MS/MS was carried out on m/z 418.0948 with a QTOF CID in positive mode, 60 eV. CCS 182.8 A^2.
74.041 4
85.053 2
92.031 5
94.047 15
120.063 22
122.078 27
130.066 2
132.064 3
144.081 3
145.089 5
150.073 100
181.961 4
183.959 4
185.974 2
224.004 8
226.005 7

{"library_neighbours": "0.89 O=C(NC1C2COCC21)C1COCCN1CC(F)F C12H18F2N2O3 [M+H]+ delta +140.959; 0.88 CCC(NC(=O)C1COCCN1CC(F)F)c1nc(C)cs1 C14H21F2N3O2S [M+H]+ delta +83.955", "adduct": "[M+H]+", "neutral_mass": "417.0863", "formula": "C17H22BrF2N3O2", "groups": "amide; tertiary amine; aniline nitrogen; benzene ring; morpholine; pyrrolidine; aryl bromide", "smiles": "O=C(NC1CCN(c2ccccc2Br)C1)C1COCCN1CC(F)F"}
